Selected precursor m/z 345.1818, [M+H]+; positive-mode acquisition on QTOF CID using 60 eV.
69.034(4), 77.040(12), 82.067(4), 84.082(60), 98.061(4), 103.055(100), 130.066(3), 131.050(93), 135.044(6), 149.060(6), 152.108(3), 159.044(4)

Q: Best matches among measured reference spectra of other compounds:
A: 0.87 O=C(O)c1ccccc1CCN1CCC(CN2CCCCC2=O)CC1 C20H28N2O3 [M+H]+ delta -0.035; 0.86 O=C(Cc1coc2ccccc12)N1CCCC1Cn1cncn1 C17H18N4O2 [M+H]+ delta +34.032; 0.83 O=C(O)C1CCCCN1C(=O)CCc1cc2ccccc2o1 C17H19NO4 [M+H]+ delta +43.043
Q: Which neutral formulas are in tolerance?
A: C10H26FN6O4P (+2.3 ppm), C19H24N2O4 (+2.7 ppm), C17H29FN2S2 (-3.2 ppm), C17H21FN6O (-4.5 ppm), C11H29ClN6O2S (-4.6 ppm); 53 CHNOPSFCl formulas within 10 ppm
Q: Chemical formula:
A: C19H24N2O4
Q: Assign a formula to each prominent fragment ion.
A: 149.060 C9H9O2+; 135.044 C8H7O2+; 131.050 C9H7O+; 103.055 C8H7+; 98.061 C5H8NO+; 84.082 C5H10N+; 82.067 C5H8N+; 77.040 C6H5+
Q: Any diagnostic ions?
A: 84.082 = tetrahydropyridinium (piperidine type), 77.040 = phenyl
Q: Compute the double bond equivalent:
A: 9
Q: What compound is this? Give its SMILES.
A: O=C(CCc1ccccc1C(=O)O)NC1CCN(C(=O)C2CC2)CC1
